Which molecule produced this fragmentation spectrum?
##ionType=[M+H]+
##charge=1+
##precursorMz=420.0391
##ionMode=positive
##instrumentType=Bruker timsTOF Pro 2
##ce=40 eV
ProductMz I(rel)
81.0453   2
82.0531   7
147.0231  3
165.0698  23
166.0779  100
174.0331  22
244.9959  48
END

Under [M+H]+, neutral M equals 420.0391 - 1.0073 = 419.0318 Da.
Elemental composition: C18H18BrN3O2S, +3.6 ppm, RDBE 11.
How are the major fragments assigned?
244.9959 C13H10Br+, loss of C5H9N3O2S
174.0331 C5H8N3O2S+, loss of C13H11Br
166.0779 C13H10+, loss of C5H9BrN3O2S
165.0698 C13H9+, loss of C5H10BrN3O2S
82.0531 C4H6N2+, loss of C14H13BrNO2S
Which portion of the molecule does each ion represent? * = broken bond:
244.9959 *C(c1ccccc1)c1ccccc1Br
174.0331 *N(C)S(=O)(=O)c1ccnn1C
166.0779 *c1ccccc1C(*)c1ccccc1
165.0698 *c1ccccc1C(*)c1ccccc1
Structure: c1ccc(C(c2ccccc2Br)N(C)S(=O)(=O)c2ccnn2C)cc1 (C18H18BrN3O2S).
